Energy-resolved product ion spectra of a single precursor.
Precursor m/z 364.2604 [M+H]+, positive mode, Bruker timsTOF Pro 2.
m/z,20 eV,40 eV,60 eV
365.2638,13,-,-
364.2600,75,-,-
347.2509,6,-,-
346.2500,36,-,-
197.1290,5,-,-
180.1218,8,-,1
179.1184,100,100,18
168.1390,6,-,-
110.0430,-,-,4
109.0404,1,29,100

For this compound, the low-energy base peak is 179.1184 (C10H15N2O+) and the high-energy base peak is 109.0404 (C5H5N2O+).
Composition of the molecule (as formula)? C20H33N3O3. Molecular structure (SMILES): C1CC2(CCOCC2)C(O)C1CNC(=O)c1cnn(CCC(C)C)c1C. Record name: N-({1-hydroxy-8-oxaspiro[4.5]decan-2-yl}methyl)-5-methyl-1-(3-methylbutyl)-1H-pyrazole-4-carboxamide.
